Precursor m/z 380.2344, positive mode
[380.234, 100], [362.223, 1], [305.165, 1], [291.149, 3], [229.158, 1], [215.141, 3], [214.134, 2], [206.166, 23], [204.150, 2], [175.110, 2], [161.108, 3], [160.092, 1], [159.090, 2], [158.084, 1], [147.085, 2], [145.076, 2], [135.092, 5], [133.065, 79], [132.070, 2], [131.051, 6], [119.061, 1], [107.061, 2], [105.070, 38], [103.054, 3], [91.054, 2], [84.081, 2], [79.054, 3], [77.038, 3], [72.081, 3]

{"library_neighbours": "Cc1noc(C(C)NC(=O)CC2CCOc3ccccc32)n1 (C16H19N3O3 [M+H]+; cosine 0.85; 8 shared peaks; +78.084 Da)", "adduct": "[M+H]+", "candidate_formulas": "C15H31ClFN7O (+2.3 ppm), C23H29N3O2 (+3.0 ppm), C15H34ClN7S (-3.6 ppm), C18H30ClN7 (+5.3 ppm); 34 CHNOPSFCl formulas within 10 ppm", "formula": "C23H29N3O2", "precursor_ion": "C23H30N3O2+", "smiles": "CCN1CCN(c2ccccc2NC(=O)CC2CCOc3ccccc32)CC1", "instrument": "Bruker timsTOF Pro 2", "collision_energy": "20/40/60 eV combined", "ccs": "188.9"}
